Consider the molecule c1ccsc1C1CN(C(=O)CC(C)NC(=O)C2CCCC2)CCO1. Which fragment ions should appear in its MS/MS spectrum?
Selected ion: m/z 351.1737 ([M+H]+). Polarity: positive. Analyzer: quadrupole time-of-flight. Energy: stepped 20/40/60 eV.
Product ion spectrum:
**above 30% of base peak** 182.119 [C10H16NO2+] 238.091 [C12H16NO2S+]
**5-30%** 86.061 [C4H8NO+] 97.065 [C6H9O+] 114.092 [C6H12NO+] 140.108 [C8H14NO+] 170.064 [C8H12NOS+] 220.080 [C12H14NOS+] 351.175 [C18H27N2O3S+]
**below 5%** 113.060 [C6H9O2+] 212.075 [C10H14NO2S+] 255.117 [C12H19N2O2S+]
Collision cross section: 187.7
